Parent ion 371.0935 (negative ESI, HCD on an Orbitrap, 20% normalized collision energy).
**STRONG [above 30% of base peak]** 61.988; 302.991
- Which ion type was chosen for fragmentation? [M+Cl]-
- Monoisotopic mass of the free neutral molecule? 336.1241
- Possible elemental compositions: C17H21ClN2O3 (+0.1 ppm), C15H17FN4O4 (+2.1 ppm), C13H22FN2O5P (-2.8 ppm), C12H21ClF4N2O2 (+4.0 ppm), C9H19F3N4O6 (-4.7 ppm); 32 CHNOPSFCl formulas within 5 ppm
- Elemental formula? C17H21ClN2O3
- Degrees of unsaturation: 8
- SMILES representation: Cc1cc(C(O)CCNC(=O)NCc2ccc(Cl)cc2)c(C)o1
